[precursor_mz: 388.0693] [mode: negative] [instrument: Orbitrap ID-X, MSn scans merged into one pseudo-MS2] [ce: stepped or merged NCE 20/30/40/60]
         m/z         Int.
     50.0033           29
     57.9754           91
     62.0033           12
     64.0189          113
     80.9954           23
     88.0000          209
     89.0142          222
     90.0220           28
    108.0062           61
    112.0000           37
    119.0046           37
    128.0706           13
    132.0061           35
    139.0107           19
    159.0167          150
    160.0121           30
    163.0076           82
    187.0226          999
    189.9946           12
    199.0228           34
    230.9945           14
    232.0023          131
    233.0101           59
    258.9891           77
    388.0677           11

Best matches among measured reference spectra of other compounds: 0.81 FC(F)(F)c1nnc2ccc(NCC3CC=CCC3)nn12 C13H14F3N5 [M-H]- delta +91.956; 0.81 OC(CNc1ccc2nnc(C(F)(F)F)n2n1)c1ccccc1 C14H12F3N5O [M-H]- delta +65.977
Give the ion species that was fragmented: [M-H]-
Neutral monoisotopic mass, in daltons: 389.0769
Formula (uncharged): C14H14F3N5O3S
Structure, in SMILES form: O=C(O)C1CCN(C(=O)CSc2ccc3nnc(C(F)(F)F)n3n2)CC1
